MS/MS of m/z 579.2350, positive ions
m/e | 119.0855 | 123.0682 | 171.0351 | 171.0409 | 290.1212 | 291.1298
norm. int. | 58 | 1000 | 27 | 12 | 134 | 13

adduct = [2M+H]+
neutral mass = 289.1136
formula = C16H19NO2S
groups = benzene ring, pyridine
smiles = Cc1cc(C)cc(CS(=O)Cc2ccn(C)c(=O)c2)c1
instrument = Bruker timsTOF Pro 2
collision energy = 40 eV
ccs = 230.7
